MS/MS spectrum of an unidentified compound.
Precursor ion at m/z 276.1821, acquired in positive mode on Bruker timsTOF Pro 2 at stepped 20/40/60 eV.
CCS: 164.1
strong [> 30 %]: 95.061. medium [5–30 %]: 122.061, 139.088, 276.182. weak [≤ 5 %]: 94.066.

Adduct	[M+H]+
Neutral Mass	275.1746
Precursor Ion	C14H22N5O+
Fragments	139.088 C7H11N2O+; 122.061 C7H8NO+; 95.061 C5H7N2+
Formula	C14H21N5O
Rdbe	7
Groups	tertiary amine; piperidine; pyrazole
Smiles	Cc1nnc(C2CCCN(Cc3ccnn3C)C2C)o1
